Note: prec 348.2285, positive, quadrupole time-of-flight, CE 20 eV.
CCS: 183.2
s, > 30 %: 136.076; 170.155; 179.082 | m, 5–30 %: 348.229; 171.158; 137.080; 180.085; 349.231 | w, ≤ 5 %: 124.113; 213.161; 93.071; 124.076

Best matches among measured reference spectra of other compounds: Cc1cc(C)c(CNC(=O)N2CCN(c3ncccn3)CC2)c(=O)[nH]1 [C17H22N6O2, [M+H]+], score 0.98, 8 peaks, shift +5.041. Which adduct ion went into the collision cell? [M+H]+. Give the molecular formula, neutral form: C19H29N3O3. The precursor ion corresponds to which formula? C19H30N3O3+. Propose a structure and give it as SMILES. CCOC1CC(N(C)C(=O)NCc2ccc(C)n(C)c2=O)C12CCC2.
